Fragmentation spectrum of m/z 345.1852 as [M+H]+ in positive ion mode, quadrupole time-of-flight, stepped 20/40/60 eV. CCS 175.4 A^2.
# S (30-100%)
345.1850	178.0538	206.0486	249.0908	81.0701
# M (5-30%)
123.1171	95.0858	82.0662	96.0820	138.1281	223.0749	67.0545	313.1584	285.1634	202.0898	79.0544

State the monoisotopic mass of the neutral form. 344.1770. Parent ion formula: C16H29N2O4S+. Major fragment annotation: 249.0908 C9H17N2O4S+; 206.0486 C7H12NO4S+; 178.0538 C6H12NO3S+; 123.1171 C9H15+; 96.0820 C6H10N+; 95.0858 C7H11+; 82.0662 C5H8N+; 81.0701 C6H9+. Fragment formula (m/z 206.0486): C7H12NO4S+. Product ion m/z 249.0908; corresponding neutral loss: C7H12. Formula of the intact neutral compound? C16H28N2O4S. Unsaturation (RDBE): 4. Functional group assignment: ester, methoxy, sulfonamide, piperidine, pyrrolidine. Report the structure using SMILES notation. COC(=O)C1CCN(S(=O)(=O)N2C(C)CC3CCCCC32)CC1.
